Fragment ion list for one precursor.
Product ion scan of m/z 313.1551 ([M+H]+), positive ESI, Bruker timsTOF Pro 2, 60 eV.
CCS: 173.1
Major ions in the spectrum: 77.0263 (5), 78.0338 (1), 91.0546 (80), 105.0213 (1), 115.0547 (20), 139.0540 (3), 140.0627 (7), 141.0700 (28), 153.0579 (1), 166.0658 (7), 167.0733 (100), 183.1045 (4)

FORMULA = C18H20N2O3
NAME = 4-[methyl(1-phenylbutan-2-yl)carbamoyl]pyridine-2-carboxylic acid
SMILES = CCC(Cc1ccccc1)N(C)C(=O)c1ccnc(C(=O)O)c1
